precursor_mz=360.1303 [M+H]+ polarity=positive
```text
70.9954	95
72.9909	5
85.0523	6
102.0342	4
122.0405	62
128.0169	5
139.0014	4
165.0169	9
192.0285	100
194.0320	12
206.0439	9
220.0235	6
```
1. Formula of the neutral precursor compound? C17H18FN5OS
2. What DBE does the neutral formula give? 11
3. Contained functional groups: tertiary amine, benzene ring, morpholine, thiazole, aryl fluoride
4. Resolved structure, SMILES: Cn1ncnc1C1COCCN1Cc1csc(-c2ccccc2F)n1
5. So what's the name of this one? 4-{[2-(2-fluorophenyl)-1,3-thiazol-4-yl]methyl}-3-(1-methyl-1H-1,2,4-triazol-5-yl)morpholine
6. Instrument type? Bruker timsTOF Pro 2
7. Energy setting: 60 eV
8. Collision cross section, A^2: 177.1
